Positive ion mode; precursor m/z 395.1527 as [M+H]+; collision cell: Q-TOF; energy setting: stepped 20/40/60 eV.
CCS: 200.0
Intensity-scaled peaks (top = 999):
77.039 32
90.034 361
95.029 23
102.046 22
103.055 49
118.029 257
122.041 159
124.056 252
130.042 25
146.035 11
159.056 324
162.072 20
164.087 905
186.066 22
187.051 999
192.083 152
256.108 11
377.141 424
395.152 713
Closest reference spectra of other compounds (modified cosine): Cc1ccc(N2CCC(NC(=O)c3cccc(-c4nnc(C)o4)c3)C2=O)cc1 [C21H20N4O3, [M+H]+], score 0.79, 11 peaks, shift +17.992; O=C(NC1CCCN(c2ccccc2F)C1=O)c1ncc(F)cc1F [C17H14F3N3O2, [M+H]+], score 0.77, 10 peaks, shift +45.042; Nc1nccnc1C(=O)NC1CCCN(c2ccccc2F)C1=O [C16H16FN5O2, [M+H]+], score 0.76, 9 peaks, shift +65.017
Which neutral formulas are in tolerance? C18H28F2O3S2 (+1.6 ppm), C21H19FN4O3 (+3.3 ppm), C11H26N2O13 (+4.9 ppm), C15H24ClFN4O5 (+8.9 ppm), C16H28FN2O4PS (-9.4 ppm); 141 CHNOPSFCl formulas within 10 ppm
Write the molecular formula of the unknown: C21H19FN4O3
Which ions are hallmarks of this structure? 77.039 = phenyl
Which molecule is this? N-[1-(2-fluorophenyl)-2-oxopiperidin-3-yl]-3-(5-methyl-1,3,4-oxadiazol-2-yl)benzamide
Enter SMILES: Cc1nnc(-c2cccc(C(=O)NC3CCCN(c4ccccc4F)C3=O)c2)o1
